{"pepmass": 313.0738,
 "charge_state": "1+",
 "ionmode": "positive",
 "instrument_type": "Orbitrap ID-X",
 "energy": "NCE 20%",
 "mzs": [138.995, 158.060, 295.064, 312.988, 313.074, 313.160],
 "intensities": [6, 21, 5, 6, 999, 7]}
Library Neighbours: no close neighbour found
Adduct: [M+H]+
Neutral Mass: 312.0666
Formula: C17H13ClN2O2
Rdbe: 12
Groups: amide; benzene ring; pyridine; furan; aryl chloride
Smiles: O=C(NCc1cncc(-c2ccco2)c1)c1cccc(Cl)c1
